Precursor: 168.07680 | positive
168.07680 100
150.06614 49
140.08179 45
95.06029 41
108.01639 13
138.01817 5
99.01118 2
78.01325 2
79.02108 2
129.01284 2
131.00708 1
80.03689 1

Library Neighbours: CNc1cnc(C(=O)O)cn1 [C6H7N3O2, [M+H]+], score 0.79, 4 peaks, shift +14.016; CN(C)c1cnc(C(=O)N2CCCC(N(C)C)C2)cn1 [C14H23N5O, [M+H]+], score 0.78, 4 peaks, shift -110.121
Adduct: [M+H]+
Formula: C7H9N3O2
Neutral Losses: H2O (water) to 150.06614; CO (carbon monoxide) to 140.08179
Smiles: CN(C)c1cnc(C(=O)O)cn1
Name: 5-(dimethylamino)pyrazine-2-carboxylic acid
Instrument: Orbitrap ID-X
Collision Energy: 20% (normalized)
